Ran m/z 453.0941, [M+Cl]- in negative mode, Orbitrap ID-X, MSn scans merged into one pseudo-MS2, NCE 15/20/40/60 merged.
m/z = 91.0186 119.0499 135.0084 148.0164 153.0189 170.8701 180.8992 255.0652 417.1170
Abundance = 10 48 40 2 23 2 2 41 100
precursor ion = C21H22ClO9-
formula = C21H22O9
rdbe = 11
class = Flavonoid glycosides
groups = ketone, phenol, alcohol, glycoside, benzene ring
smiles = O=C1CC(c2ccc(OC3OC(CO)C(O)C(O)C3O)cc2)Oc2cc(O)ccc21
name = Liquiritin
